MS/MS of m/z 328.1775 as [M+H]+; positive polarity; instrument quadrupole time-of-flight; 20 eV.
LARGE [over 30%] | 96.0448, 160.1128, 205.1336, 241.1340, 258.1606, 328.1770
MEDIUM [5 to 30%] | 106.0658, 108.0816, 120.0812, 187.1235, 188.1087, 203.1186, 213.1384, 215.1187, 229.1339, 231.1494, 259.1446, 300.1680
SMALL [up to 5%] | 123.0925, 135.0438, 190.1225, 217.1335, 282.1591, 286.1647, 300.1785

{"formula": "C17H21N5O2", "fragments": "160.1128 C11H14N+; 120.0812 C8H10N+; 96.0448 C5H6NO+", "smiles": "CC(=O)NCc1cn(C2CCCN(c3ccc(C)cc3)C2=O)nn1", "name": "N-({1-[1-(4-methylphenyl)-2-oxopiperidin-3-yl]-1H-1,2,3-triazol-4-yl}methyl)acetamide"}
